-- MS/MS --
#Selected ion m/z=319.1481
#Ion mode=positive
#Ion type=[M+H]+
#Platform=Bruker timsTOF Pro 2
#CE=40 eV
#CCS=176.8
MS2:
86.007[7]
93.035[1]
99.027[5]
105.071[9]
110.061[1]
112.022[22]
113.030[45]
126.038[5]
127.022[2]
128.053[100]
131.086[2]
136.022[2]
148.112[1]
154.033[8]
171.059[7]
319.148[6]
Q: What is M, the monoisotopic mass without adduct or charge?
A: 318.1402
Q: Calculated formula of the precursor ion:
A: C17H23N2O2S+
Q: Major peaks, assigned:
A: 154.033 C7H8NOS+; 128.053 C6H10NS+; 113.030 C5H7NS+; 112.022 C5H6NS+; 105.071 C8H9+
Q: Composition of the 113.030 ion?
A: C5H7NS+
Q: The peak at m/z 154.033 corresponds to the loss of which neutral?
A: C10H15NO
Q: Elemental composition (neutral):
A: C17H22N2O2S
Q: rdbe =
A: 8
Q: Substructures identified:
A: amide, alcohol, benzene ring, thiazole
Q: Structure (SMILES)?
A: OCC(Cc1ccc(C)cc1)NC(=O)c1scnc1C(C)C
